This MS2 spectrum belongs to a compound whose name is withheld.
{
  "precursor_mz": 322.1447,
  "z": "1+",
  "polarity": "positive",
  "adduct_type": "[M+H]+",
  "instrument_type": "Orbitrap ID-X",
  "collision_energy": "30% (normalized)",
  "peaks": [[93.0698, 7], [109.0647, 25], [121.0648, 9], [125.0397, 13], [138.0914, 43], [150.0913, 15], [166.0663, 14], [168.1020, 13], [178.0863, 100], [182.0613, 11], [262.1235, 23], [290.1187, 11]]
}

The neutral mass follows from [M+H]+ as 322.1447 - 1.0073 = 321.1374 Da.
Of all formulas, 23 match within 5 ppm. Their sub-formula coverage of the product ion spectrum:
C17H20FNO4 -0.7 ppm, 100%
C11H21FN5O3P +2.6 ppm, 96%
C10H20FN7O2S -2.8 ppm, 92%
C10H17F2N7O3 +4.1 ppm, 96%
Best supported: C17H20FNO4, mass error -0.7 ppm, RDBE 8.
The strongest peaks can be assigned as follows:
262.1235 C15H17FNO2+, loss of C2H4O2
182.0613 C9H9FNO2+, loss of C8H12O2
178.0863 C10H12NO2+, loss of C7H9FO2
168.1020 C9H14NO2+, loss of C8H7FO2
166.0663 C9H9FNO+, loss of C8H12O3
150.0913 C9H12NO+, loss of C8H9FO3
138.0914 C8H12NO+, loss of C9H9FO3
125.0397 C7H6FO+, loss of C10H15NO3
109.0647 C7H9O+, loss of C10H12FNO3
Bond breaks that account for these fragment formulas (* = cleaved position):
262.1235 *C1CC12CCN(C(=O)COc1ccc(F)cc1)CC2
178.0863 *CC(=O)N1CCC2(CC1)CC2C(*)=O
168.1020 *N1CCC2(CC1)CC2C(=O)OC
150.0913 *CC(=O)N1CCC2(CC1)CC2*
Result: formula C17H20FNO4, SMILES COC(=O)C1CC12CCN(C(=O)COc1ccc(F)cc1)CC2
